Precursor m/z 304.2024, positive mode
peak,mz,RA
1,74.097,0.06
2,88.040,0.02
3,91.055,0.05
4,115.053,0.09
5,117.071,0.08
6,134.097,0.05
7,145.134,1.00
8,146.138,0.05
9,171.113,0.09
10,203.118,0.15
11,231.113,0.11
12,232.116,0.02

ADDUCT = [M+H]+
CANDIDATE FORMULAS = C10H25N9S (-0.8 ppm), C17H25N3O2 (+1.5 ppm), C12H26ClN7 (+4.3 ppm); 10 CHNOPSFCl formulas within 10 ppm
FORMULA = C17H25N3O2
FRAGMENTS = 231.113 C13H15N2O2+; 203.118 C12H15N2O+; 145.134 C7H17N2O+
DIAGNOSTIC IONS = 91.055 = benzyl/tropylium
SMILES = C(=O)(NC(C)CC)C(C)NC(=O)NC1CC1c1ccccc1
INSTRUMENT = Bruker timsTOF Pro 2
COLLISION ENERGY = 20/40/60 eV combined
CCS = 252.9
